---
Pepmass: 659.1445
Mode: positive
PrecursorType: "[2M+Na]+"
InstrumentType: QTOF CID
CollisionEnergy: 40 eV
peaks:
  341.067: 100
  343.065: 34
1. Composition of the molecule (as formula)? C16H15ClN2O3
